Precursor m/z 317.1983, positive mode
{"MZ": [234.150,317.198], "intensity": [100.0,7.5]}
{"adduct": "[M+H]+", "neutral_mass": "316.1899", "candidate_formulas": "C15H29N2O3P (-1.8 ppm), C17H24N4O2 (+3.5 ppm), C11H26F2N4O4 (-3.8 ppm), C22H24N2 (-9.3 ppm); 19 CHNOPSFCl formulas within 10 ppm", "formula": "C17H24N4O2", "precursor_ion": "C17H25N4O2+", "smiles": "c1cccc(OCC2CN(Cc3nncn3C)CC(C)(C)O2)c1", "instrument": "Bruker timsTOF Pro 2", "collision_energy": "20 eV", "ccs": "176.9"}
